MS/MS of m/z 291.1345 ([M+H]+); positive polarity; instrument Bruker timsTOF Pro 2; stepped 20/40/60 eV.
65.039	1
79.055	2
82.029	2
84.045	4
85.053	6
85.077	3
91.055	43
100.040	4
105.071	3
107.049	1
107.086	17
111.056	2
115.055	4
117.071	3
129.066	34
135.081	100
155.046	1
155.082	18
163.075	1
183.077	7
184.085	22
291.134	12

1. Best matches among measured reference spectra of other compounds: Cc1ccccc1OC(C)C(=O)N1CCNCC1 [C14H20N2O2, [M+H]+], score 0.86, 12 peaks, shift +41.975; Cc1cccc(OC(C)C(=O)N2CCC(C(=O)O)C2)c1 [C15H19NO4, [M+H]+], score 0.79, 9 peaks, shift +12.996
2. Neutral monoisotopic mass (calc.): 290.1267
3. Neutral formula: C15H18N2O4
4. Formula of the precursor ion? C15H19N2O4+
5. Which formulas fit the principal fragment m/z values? 184.085 C8H12N2O3+, 155.082 C7H11N2O2+, 135.081 C9H11O+, 129.066 C5H9N2O2+, 91.055 C7H7+
6. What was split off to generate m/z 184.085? C7H7O
7. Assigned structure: Cc1ccc(OC(C)C(=O)N2CC3(CNC(=O)O3)C2)cc1
